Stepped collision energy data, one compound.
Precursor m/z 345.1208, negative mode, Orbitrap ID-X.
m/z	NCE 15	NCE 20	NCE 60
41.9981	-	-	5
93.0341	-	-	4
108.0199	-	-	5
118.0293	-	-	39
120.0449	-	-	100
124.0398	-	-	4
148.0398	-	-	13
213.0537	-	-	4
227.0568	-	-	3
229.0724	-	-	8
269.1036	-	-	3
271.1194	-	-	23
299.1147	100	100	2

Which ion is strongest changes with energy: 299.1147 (C15H15N4O3-) at the low end, 120.0449 (C7H6NO-) at the high end.
ADDUCT: [M+HCOO]-
FRAGMENTS: 299.1147 C15H15N4O3-; 271.1194 C14H15N4O2-; 148.0398 C8H6NO2-; 120.0449 C7H6NO-; 118.0293 C7H4NO-
FORMULA: C15H16N4O3
SMILES: CC(C)n1cc(NC(=O)c2ccc3c(c2)NC(=O)CO3)cn1
